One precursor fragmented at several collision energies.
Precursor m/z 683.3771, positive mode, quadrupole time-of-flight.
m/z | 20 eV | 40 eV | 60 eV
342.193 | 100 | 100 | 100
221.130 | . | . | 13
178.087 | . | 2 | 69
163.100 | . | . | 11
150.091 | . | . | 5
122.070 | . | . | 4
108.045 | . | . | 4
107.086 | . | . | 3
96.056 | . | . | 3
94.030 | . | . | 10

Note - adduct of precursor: [2M+H]+
Formula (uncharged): C18H23N5O2
Which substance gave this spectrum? 6-(2-methylpropyl)-4-[4-(pyrimidin-2-yl)piperazine-1-carbonyl]pyridin-2-ol
Annotation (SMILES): CC(C)Cc1cc(C(=O)N2CCN(c3ncccn3)CC2)cc(O)n1
